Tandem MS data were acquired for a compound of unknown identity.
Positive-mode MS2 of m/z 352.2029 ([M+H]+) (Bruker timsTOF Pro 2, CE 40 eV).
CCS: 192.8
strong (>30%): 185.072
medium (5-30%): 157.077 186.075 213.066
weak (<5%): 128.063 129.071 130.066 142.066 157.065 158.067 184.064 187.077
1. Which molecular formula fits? C21H25N3O2
2. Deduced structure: O=C(Cn1nc(-c2ccccc2)ccc1=O)NCCC1CC2CCC1C2
